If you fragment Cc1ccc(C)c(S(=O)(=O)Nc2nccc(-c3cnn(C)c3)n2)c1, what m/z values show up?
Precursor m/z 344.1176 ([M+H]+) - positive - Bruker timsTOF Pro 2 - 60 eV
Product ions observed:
77.040 717
79.055 622
103.055 585
105.071 999
119.049 598
134.063 573
147.067 737
174.078 782
Ion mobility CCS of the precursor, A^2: 182.7
